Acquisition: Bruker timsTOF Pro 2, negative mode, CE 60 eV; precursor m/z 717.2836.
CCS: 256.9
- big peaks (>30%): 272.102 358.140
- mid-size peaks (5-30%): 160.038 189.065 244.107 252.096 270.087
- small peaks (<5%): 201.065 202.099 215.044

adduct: [2M-H]-
formula: C16H20F3N3O3
fragments: 202.099 C11H12N3O-, 201.065 C9H8F3N2-, 189.065 C8H8F3N2-, 160.038 C7H5F3N-
name: 3-{4-[2-methyl-6-(trifluoromethyl)pyridine-3-carbonyl]piperazin-1-yl}butanoic acid
smiles: Cc1nc(C(F)(F)F)ccc1C(=O)N1CCN(C(C)CC(=O)O)CC1
